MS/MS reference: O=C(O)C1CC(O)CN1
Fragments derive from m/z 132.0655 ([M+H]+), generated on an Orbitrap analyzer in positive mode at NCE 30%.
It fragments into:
132.0653   5% / 86.0597   100% / 68.0492   46% / 58.0649   5%
